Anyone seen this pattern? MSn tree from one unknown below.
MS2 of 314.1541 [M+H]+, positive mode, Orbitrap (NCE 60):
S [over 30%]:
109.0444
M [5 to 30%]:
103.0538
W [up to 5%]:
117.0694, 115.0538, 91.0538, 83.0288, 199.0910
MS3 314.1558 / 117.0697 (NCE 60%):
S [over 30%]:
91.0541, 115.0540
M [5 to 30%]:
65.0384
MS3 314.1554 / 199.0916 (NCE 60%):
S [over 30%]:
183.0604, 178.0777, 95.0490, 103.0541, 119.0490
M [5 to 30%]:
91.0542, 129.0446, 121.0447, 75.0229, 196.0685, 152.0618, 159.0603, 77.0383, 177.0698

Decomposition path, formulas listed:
C19H21FNO2+, minus C10H12FNO2 gives C9H9+
Assigned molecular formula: C19H20FNO2. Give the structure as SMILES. O=C(C(CO)c1ccccc1)N(Cc1ccccc1F)C1CC1.
